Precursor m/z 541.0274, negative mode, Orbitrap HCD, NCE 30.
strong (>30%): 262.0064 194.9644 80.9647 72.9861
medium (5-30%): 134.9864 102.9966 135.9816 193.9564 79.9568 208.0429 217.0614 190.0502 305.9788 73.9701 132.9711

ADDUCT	[M-H]-
FORMULA	C18H18N6O8S3
CLASS	Organoheterocyclic compounds > Lactams > Beta lactams
GROUPS	carboxylic acid, amide, lactam, alcohol, sulfonic acid, thioether, benzene ring
SMILES	C(=O)(O)C1=C(CSc2nnnn2CS(=O)(=O)O)CSC2C(NC(=O)C(O)c3ccccc3)C(=O)N12
NAME	Cefonicid
